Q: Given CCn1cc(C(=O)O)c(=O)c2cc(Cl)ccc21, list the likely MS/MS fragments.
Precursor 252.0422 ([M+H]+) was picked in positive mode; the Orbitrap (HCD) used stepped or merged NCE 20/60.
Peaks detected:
122.9995;0.04 138.0104;0.05 143.0729;0.04
150.0104;0.31 162.0104;0.08 178.0054;0.19
224.0109;0.17 252.0416;1.00
